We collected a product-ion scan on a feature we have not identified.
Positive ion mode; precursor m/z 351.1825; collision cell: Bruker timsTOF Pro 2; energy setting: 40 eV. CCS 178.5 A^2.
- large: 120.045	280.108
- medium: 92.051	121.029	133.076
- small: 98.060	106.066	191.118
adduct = [M+H]+
neutral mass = 350.1743
precursor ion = C20H23N4O2+
fragments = 280.108 C16H14N3O2+, 133.076 C8H9N2+, 120.045 C7H6NO+
neutral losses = C4H9N (pyrrolidine) to 280.108
formula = C20H22N4O2
rdbe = 12
groups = amide, benzene ring, pyrrolidine, pyrimidine
smiles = O=C(Nc1ccc(C(=O)N2CCCC2)cc1)C1CCc2ncncc2C1
